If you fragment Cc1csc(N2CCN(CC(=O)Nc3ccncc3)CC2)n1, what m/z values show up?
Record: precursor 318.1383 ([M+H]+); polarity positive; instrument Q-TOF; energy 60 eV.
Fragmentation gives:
Large:
115.033; 141.048; 167.064
Medium:
67.042; 73.011; 80.049; 82.065; 88.021; 95.061; 100.022; 114.038; 125.017; 127.033; 139.033; 143.045; 153.049
